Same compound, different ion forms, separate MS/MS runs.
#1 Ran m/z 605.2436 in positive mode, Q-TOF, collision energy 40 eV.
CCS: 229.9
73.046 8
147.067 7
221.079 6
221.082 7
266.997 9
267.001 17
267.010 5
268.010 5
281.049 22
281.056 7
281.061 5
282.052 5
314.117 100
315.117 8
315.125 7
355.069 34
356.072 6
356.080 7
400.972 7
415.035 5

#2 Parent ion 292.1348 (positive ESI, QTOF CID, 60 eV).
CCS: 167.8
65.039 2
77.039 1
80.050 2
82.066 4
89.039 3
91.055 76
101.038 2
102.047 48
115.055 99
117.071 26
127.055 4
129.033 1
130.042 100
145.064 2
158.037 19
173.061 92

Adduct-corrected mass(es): 291.1272 from 605.2436 as [2M+Na]+; 291.1275 from 292.1348 as [M+H]+.
What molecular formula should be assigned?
C16H18FNO3
What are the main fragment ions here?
from the [2M+Na]+ precursor, 314.117 C16H18FNNaO3+; 73.046 C4H6F+
Propose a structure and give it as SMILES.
c12ccc(CC)cc1c(C(=O)N1CC(F)CC1CO)co2
